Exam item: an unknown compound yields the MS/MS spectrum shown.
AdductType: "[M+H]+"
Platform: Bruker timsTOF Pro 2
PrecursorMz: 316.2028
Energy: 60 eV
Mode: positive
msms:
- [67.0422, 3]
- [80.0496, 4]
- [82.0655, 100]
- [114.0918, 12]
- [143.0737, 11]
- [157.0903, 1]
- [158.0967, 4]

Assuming [M+H]+, what neutral mass results? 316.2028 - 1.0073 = 315.1955 Da.
18 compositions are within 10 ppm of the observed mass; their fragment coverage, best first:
C18H25N3O2 +2.7 ppm, 100%
C13H23F2N7 -8.8 ppm, 100%
C11H22FN9O +7.6 ppm, 97%
C15H26FN3O3 -0.9 ppm, 89%
Explained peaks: C18H25N3O2 ties C13H23F2N7. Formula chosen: C18H25N3O2 (+2.7 ppm, RDBE 8).
Key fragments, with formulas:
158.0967 C11H12N+, loss of C7H14N2O2
143.0737 C10H9N+, loss of C8H17N2O2
114.0918 C6H12NO+, loss of C12H14N2O
82.0655 C5H8N+, loss of C13H18N2O2
80.0496 C5H6N+, loss of C13H20N2O2
67.0422 C4H5N+, loss of C14H21N2O2
Annotated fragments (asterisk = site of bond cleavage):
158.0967 *CCc1c[nH]c2cc(C)ccc12
143.0737 *Cc1c[nH]c2cc(C)ccc12
114.0918 *C1CC(OC)CN1C
82.0655 *C1CC(*)N(C)C1
So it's COC1CC(C(=O)NCCc2c[nH]c3cc(C)ccc23)N(C)C1, which fits C18H25N3O2.
WARNING: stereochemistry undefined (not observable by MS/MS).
